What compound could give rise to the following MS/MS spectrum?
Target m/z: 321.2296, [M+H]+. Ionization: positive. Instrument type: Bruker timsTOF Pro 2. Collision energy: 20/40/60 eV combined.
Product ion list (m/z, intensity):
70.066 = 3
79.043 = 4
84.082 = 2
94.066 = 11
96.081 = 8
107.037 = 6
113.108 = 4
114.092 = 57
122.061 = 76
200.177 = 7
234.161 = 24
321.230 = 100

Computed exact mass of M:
320.2212
Annotated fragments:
234.161 C13H20N3O+, 122.061 C7H8NO+, 114.092 C6H12NO+, 96.081 C6H10N+, 94.066 C6H8N+
Losses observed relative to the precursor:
C4H9NO (morpholine) to 234.161
Formula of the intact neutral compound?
C17H28N4O2
Anyone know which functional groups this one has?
amide, tertiary amine, morpholine, pyrrolidine
Resolved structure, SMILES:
CCc1[nH]ccc1C(=O)NC1CCN(CCN2CCOCC2)C1
